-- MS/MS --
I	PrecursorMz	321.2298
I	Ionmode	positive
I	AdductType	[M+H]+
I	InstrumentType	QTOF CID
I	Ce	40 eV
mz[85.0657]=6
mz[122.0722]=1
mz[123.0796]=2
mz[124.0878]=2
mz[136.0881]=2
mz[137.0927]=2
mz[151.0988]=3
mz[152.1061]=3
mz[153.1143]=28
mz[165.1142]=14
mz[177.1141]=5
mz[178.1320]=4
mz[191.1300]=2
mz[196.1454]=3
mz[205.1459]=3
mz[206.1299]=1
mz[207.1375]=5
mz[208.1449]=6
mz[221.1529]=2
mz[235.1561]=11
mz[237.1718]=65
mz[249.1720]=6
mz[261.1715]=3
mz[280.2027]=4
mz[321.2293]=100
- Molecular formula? C17H28N4O2
- Tentative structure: Cc1cnc(N(C)CC2CCCO2)nc1N(C)CC1CCCO1
